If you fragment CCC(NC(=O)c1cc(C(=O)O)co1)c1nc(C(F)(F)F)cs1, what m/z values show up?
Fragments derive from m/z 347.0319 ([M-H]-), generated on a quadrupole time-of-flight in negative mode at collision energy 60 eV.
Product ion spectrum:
81.976 100
106.066 15
124.968 15
131.972 8
140.987 45
151.979 8
172.010 6
176.993 15
